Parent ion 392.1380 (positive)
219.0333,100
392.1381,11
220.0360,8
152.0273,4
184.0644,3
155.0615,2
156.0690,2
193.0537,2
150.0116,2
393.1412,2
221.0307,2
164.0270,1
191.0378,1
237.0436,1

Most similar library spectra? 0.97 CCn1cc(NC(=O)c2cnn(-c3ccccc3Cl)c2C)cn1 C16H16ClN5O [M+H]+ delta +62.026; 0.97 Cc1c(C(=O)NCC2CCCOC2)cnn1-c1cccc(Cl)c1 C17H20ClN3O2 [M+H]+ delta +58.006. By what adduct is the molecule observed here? [M+H]+. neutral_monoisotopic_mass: 391.1299. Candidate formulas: C19H22ClN3O4 (+2.1 ppm), C17H27ClFN3S2 (-3.0 ppm), C20H17N5O4 (+6.8 ppm), C12H21N7O6S (+8.5 ppm), C16H24Cl2FN5O (-8.9 ppm); 124 CHNOPSFCl formulas within 10 ppm. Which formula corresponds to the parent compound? C19H22ClN3O4. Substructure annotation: carboxylic acid; amide; benzene ring; pyrazole; aryl chloride. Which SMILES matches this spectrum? Cc1c(C(=O)N(CCC(=O)O)C2CCOCC2)cnn1-c1ccccc1Cl. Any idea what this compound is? 3-{1-[1-(2-chlorophenyl)-5-methyl-1H-pyrazol-4-yl]-N-(oxan-4-yl)formamido}propanoic acid. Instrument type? Bruker timsTOF Pro 2. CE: stepped 20/40/60 eV. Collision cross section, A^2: 191.9.
